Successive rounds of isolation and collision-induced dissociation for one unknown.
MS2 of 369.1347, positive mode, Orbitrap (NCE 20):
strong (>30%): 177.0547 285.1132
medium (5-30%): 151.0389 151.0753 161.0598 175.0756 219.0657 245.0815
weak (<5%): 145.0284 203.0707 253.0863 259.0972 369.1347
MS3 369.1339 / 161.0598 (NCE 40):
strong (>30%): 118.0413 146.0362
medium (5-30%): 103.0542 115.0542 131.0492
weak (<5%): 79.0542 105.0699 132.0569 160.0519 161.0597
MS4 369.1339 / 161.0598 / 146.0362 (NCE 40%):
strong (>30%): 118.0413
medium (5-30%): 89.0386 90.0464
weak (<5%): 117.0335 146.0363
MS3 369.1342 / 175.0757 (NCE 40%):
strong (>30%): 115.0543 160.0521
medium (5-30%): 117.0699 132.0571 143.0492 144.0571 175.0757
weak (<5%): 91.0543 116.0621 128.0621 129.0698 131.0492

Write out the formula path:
C21H21O6+, minus C11H12O4 gives C10H9O2+, minus CH3 gives C9H6O2+
C21H21O6+, minus C10H10O4 gives C11H11O2+
1. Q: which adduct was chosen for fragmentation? [M+H]+
2. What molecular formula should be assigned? C21H20O6
3. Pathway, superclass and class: Shikimates and Phenylpropanoids > Diarylheptanoids > Linear diarylheptanoids
4. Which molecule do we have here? curcumin
5. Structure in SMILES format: COc1cc(C=CC(=O)CC(=O)C=Cc2ccc(O)c(OC)c2)ccc1O
6. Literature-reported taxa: Curcuma longa, Curcuma xanthorrhiza, Zingiber zerumbet, among others
